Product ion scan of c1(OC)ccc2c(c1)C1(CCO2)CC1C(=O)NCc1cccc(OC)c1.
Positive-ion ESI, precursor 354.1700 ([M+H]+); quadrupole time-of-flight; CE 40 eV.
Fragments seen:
strong (>30%): 121.065 [C8H9O+]
medium (5-30%): 91.055 [C7H7+] 189.091 [C12H13O2+] 217.087 [C13H13O3+]
weak (<5%): 77.040 [C6H5+] 161.061 [C10H9O2+] 174.068 [C11H10O2+] 187.076 [C12H11O2+]
CCS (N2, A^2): 268.2
